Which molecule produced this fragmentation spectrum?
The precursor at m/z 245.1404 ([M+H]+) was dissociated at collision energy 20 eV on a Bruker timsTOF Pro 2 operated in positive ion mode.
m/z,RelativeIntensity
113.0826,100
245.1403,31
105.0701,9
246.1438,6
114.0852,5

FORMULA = C13H16N4O
SMILES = N(C(=O)Cc1ccccc1C)c1nnc(C)n1C
NAME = N-(4,5-dimethyl-4H-1,2,4-triazol-3-yl)-2-(2-methylphenyl)acetamide
